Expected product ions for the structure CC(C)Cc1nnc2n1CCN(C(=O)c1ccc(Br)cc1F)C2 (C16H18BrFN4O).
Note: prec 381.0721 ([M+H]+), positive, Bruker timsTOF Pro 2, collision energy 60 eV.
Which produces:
large [30-100%] | 172.9404,200.9352
medium [5-30%] | 94.0221
Ion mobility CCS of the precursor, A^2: 184.1
